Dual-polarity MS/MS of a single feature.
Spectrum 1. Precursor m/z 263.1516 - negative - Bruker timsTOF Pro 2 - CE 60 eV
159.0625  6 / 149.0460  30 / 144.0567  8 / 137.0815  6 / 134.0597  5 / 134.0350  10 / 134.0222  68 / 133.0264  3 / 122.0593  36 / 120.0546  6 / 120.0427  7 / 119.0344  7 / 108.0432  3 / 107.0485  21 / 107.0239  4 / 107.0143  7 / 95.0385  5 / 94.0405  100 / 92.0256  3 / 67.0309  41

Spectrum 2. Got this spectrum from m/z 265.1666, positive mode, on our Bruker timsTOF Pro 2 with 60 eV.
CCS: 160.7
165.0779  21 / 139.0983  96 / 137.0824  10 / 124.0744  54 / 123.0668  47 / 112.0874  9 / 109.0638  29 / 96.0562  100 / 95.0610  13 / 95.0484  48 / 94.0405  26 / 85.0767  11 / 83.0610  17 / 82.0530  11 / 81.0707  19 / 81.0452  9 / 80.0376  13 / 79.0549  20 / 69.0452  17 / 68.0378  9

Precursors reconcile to 264.1589 from 263.1516 as [M-H]-; 264.1593 from 265.1666 as [M+H]+.
Assigned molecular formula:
C13H20N4O2
What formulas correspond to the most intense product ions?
from the [M-H]- precursor, 149.0460 C6H5N4O-, 134.0350 C6H4N3O-, 122.0593 C7H8NO-, 107.0485 C7H7O-, 94.0405 C4H4N3-
Can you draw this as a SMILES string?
CN(C)c1ncncc1NC(=O)C1CCCOCC1
What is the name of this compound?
N-[4-(dimethylamino)pyrimidin-5-yl]oxepane-4-carboxamide
